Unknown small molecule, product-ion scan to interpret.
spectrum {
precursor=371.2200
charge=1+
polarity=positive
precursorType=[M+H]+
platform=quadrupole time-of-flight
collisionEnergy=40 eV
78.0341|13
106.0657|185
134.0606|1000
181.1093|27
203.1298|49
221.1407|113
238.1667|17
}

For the [M+H]+ case the neutral comes to 371.2200 - 1.0073 = 370.2127 Da.
Mass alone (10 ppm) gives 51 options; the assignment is C19H26N6O2, error +2.7 ppm, RDBE 10.
Proposed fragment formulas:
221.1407 C11H17N4O+, loss of C8H10N2O
203.1298 C11H15N4+, loss of C8H12N2O2
134.0606 C8H8NO+, loss of C11H19N5O
106.0657 C7H8N+, loss of C12H19N5O2
Annotated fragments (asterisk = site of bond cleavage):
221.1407 *CC1CC(O)CN1c1cc(N(C)C)ncn1
203.1298 *CC1CC(*)CN1c1cc(N(C)C)ncn1
134.0606 *C(=O)CCc1ccccn1
106.0657 *CCc1ccccn1
These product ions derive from CN(C)c1cc(N2CC(O)CC2CNC(=O)CCc2ccccn2)ncn1, molecular formula C19H26N6O2.
